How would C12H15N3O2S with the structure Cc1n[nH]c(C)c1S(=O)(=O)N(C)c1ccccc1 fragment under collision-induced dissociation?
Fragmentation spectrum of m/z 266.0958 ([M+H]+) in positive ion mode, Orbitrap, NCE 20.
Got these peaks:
96.068	7
106.065	6
107.073	26
108.080	10
159.022	4
161.038	2
266.096	100
